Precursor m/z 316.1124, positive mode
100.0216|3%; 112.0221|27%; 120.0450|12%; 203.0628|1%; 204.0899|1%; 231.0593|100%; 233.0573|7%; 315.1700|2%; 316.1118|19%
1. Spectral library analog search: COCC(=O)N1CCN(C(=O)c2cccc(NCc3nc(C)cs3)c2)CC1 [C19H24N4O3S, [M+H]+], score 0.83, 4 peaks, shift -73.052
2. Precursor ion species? [M+H-CH3OH]+
3. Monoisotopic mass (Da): 347.1304
4. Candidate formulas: C12H24F2NO6P (+1.2 ppm), C16H26ClNO3S (-2.5 ppm), C17H21N3O3S (+2.8 ppm), C12H25ClF2N3O2P (-7.9 ppm); 72 CHNOPSFCl formulas within 10 ppm
5. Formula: C17H21N3O3S
6. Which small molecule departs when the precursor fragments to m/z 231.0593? C4H7NO
7. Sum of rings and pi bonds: 9
8. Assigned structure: COC1CN(C(=O)c2cccc(NCc3nc(C)cs3)c2)CCO1
9. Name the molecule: 3-(2-methoxymorpholine-4-carbonyl)-N-[(4-methyl-1,3-thiazol-2-yl)methyl]aniline
10. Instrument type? Bruker timsTOF Pro 2
11. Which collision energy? 20 eV
12. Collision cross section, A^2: 169.7
